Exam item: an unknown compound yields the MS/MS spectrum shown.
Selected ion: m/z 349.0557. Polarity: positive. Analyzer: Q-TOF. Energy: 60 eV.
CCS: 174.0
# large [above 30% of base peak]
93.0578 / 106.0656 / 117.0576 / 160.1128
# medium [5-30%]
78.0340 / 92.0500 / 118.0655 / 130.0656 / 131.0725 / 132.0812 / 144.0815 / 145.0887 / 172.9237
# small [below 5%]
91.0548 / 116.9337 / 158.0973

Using [M+H]+, the arithmetic 349.0557 - 1.0073 gives 348.0484 Da for M.
The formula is C16H17BrN2O2 (+3.1 ppm, RDBE 9).
Subformula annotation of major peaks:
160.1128 C11H14N+, loss of C5H4BrNO2
132.0812 C9H10N+, loss of C7H8BrNO2
117.0576 C8H7N+, loss of C8H11BrNO2
106.0656 C7H8N+, loss of C9H10BrNO2
93.0578 C6H7N+, loss of C10H11BrNO2
Compound: O=C(NC(c1ccccn1)C1CCCC1)c1ccc(Br)o1; Formula: C16H17BrN2O2
